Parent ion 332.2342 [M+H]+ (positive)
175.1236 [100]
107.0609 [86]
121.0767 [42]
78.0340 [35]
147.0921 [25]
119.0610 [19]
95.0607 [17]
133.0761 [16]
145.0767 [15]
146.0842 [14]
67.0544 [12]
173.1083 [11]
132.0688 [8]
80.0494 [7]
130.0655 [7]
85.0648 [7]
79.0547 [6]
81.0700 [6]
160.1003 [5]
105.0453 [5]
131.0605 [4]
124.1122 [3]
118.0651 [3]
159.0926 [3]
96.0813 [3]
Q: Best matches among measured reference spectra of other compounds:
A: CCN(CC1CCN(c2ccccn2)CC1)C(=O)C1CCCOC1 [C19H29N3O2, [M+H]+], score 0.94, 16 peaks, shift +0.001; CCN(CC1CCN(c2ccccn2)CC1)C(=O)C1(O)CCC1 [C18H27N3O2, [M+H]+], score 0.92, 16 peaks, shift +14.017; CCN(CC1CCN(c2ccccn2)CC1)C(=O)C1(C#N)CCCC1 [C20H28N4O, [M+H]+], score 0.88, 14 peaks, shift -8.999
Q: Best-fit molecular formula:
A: C19H29N3O2
Q: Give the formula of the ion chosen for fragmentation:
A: C19H30N3O2+
Q: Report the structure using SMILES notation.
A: CCN(CC1CCN(c2ccccn2)CC1)C(=O)C1CCOCC1
Q: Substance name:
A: N-ethyl-N-{[1-(pyridin-2-yl)piperidin-4-yl]methyl}oxane-4-carboxamide
Q: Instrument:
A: Bruker timsTOF Pro 2
Q: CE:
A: 60 eV
Q: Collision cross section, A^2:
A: 181.1
